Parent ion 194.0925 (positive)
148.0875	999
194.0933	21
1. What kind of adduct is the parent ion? [M+H]+
2. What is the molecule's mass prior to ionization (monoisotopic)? 193.0851
3. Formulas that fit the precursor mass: C9H11N3O2 (+0.5 ppm)
4. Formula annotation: C9H11N3O2
5. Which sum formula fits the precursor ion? C9H12N3O2+
6. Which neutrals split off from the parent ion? CH2O2 (formic acid (or H2O + CO)) to 148.0875
7. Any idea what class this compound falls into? Organic acids and derivatives > Carboxylic acids and derivatives
8. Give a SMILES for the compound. O=C(O)C1CCCN1c1ncccn1
9. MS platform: Orbitrap ID-X
10. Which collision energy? NCE 30
